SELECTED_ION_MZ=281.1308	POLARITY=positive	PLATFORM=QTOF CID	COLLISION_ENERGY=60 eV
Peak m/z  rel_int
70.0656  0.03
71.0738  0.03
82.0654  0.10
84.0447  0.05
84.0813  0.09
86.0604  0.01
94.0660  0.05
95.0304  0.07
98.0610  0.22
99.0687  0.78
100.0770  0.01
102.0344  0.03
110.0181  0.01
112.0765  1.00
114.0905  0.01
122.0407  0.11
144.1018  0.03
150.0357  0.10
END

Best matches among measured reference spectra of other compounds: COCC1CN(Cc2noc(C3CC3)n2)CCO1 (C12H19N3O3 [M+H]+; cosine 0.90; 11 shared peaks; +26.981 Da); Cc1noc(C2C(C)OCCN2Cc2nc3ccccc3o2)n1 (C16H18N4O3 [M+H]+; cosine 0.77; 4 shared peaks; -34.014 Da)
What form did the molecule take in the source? [M+H]+
Monoisotopic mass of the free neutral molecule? 280.1223
Which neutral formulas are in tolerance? C14H17FN2O3 (+4.3 ppm), C9H17F5N2O2 (+8.9 ppm), C12H25O3PS (-9.6 ppm); 25 CHNOPSFCl formulas within 10 ppm
Elemental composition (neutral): C14H17FN2O3
Functional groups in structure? methoxy, tertiary amine, benzene ring, morpholine, aryl fluoride
Give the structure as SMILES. COCC1CN(Cc2nc3ccc(F)cc3o2)CCO1
